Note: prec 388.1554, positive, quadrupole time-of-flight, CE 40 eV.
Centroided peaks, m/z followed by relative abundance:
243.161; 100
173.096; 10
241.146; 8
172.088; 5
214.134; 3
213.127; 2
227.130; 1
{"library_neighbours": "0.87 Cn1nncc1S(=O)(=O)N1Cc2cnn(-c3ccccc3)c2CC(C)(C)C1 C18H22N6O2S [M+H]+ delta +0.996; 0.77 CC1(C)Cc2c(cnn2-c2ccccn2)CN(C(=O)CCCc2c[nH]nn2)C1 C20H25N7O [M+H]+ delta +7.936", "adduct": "[M+H]+", "formula": "C17H21N7O2S", "fragments": "243.161 C14H19N4+, 241.146 C14H17N4+, 172.088 C10H10N3+", "smiles": "c1cc(-n2ncc3c2CC(C)(C)CN(S(=O)(=O)c2cnnn2C)C3)ccn1"}
